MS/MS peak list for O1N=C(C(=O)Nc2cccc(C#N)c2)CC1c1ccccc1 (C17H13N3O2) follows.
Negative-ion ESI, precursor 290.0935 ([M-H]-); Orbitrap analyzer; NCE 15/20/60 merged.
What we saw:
40.019:999 (C2H2N-);41.998:122 (CNO-);65.998:710 (C3NO-);117.046:416 (C7H5N2-);143.025:771 (C8H3N2O-);184.052:494 (C10H6N3O-);290.094:367 (C17H12N3O2-)
